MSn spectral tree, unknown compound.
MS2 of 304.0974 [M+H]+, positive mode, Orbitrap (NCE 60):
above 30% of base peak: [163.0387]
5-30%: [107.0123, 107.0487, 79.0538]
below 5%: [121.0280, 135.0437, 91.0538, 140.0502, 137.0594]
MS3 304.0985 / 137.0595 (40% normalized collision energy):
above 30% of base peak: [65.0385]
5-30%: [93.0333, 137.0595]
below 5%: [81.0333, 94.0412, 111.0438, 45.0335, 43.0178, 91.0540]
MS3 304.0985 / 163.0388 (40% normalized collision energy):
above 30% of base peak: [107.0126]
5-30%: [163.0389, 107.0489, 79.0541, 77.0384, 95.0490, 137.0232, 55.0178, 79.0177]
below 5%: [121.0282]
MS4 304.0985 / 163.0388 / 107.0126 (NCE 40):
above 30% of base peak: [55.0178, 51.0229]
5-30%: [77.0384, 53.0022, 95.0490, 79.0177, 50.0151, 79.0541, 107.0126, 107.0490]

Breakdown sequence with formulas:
C16H15FNO4+, minus C8H6FNO2 gives C8H9O2+
C16H15FNO4+, minus C7H8FNO gives C9H7O3+, minus C3H4O gives C6H3O2+
Give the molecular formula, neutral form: C16H14FNO4. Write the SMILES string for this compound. COc1cc(NC(=O)c2cccc3c2OCCO3)ccc1F. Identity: N-(4-fluoro-3-methoxyphenyl)-2,3-dihydro-1,4-benzodioxine-5-carboxamide.
